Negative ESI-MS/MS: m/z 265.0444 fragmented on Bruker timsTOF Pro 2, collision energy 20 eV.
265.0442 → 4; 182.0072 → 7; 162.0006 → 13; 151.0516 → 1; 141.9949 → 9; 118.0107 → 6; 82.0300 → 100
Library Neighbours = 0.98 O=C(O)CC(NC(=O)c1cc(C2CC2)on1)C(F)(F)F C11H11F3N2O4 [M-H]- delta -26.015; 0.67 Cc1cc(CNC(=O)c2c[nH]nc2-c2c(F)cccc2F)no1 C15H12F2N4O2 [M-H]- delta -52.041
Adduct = [M-H]-
Formula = C9H9F3N2O4
Precursor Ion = C9H8F3N2O4-
Rdbe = 5
Groups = carboxylic acid; amide; trifluoromethyl
Smiles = Cc1cc(C(=O)NC(CC(=O)O)C(F)(F)F)no1
